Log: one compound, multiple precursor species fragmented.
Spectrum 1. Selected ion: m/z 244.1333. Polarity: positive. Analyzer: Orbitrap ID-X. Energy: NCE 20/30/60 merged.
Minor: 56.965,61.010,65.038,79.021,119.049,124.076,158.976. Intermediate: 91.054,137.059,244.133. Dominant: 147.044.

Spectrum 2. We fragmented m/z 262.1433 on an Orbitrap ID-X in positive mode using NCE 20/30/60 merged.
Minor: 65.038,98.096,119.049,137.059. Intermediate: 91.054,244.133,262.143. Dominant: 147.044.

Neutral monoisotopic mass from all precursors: 261.1366 from 244.1333 as [M+H-H2O]+, 261.1360 from 262.1433 as [M+H]+.
{"formula": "C15H19NO3", "fragments": "from the [M+H]+ precursor, 244.133 C15H18NO2+, 147.044 C9H7O2+, 98.096 C6H12N+, 91.054 C7H7+", "smiles": "CC1(O)CCCN(C(=O)c2ccc3c(c2)CCO3)C1"}
